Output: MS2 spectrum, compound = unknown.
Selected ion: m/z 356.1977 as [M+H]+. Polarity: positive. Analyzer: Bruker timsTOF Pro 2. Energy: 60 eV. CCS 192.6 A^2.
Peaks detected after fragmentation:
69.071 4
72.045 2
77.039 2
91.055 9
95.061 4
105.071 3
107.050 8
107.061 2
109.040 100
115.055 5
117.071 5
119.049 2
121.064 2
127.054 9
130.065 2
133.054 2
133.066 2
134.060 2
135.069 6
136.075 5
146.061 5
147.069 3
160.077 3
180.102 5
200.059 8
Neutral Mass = 355.1896
Diagnostic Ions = 91.055 = benzyl/tropylium
Formula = C20H25N3O3
Rdbe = 10
Groups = amide, phenol, benzene ring, morpholine, pyrazole
Smiles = Cc1cc(C(=O)N2CCOC(c3cccc(O)c3)C2)nn1C(C)C1CC1
